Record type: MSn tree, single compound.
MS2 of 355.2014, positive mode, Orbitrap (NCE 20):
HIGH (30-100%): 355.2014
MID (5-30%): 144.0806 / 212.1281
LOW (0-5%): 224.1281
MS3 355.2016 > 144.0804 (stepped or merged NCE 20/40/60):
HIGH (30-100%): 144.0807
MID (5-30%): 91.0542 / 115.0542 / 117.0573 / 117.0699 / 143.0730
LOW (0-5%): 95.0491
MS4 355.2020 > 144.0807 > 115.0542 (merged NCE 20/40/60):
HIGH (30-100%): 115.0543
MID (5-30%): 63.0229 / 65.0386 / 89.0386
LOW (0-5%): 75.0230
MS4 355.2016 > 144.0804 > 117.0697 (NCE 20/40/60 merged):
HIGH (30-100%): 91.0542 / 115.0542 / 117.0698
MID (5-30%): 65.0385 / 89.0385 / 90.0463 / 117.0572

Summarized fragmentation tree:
C21H27N2O3+ -(C11H17NO3)-> C10H10N+ -(CH3N)-> C9H7+
C21H27N2O3+ -(C11H17NO3)-> C10H10N+ -(CHN)-> C9H9+
{"adduct": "[M+H]+", "formula": "C21H26N2O3", "np_class": "Alkaloids; Tryptophan alkaloids; Yohimbine-like alkaloids", "smiles": "COC(=O)C1C(O)CCC2CN3CCc4c([nH]c5ccccc45)C3CC21"}
